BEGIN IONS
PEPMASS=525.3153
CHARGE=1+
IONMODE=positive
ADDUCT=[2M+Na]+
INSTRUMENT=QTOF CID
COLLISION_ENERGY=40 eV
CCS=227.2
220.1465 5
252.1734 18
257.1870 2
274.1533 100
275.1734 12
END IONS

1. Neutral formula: C13H21N3O2
2. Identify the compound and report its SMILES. COC1(c2nnc3n2CC(C)(C)CC3)CCOC1
3. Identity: 3-(3-methoxyoxolan-3-yl)-6,6-dimethyl-5H,6H,7H,8H-[1,2,4]triazolo[4,3-a]pyridine
